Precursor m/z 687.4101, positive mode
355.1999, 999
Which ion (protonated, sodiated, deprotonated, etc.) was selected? [2M+Na]+
Which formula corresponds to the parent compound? C19H28N2O3
Interpreted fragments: 355.1999 C19H28N2NaO3+
Which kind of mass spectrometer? Bruker timsTOF Pro 2
Energy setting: 20 eV
CCS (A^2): 252.4
